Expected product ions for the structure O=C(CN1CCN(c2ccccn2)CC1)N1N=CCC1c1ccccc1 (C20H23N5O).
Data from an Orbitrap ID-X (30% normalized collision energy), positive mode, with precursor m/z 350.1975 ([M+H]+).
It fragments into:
- high (above 30% of base peak): 176.1183 [C10H14N3+] 121.0757 [C7H9N2+]
- mid (5-30%): 350.1985 [C20H24N5O+] 147.0915 [C9H11N2+]
- low (below 5%): 230.1296 [C13H16N3O+]
